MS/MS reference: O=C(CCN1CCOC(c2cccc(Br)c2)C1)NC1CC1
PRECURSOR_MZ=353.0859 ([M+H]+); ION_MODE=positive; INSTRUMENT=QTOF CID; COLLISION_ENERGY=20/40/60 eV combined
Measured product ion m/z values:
medium (5–30 %): 104.062 [C8H8+]; 144.081 [C10H10N+]; 224.007 [C10H11BrN+]
strong (> 30 %): 130.065 [C9H8N+]; 254.018 [C11H13BrNO+]; 353.086 [C16H22BrN2O2+]
Collision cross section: 181.8
